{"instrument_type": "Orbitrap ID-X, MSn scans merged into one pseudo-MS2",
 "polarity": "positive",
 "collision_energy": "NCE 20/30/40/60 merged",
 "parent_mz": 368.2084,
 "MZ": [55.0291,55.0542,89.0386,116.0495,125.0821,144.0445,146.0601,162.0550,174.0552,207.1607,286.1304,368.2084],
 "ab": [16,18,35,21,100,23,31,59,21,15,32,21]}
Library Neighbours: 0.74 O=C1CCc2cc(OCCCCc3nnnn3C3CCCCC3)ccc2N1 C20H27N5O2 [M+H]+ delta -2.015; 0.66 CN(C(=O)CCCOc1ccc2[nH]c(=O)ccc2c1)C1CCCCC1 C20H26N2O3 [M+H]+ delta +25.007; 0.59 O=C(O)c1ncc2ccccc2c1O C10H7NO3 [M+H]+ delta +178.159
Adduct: [M+H]+
Formula: C20H25N5O2
Fragments: 286.1304 C14H16N5O2+, 162.0550 C9H8NO2+, 146.0601 C9H8NO+, 144.0445 C9H6NO+, 125.0821 C5H9N4+
Groups: benzene ring, pyridine
Smiles: O=c1ccc2cc(OCCCCc3nnnn3C3CCCCC3)ccc2[nH]1
Name: 3,4-Dehydro Cilostazol
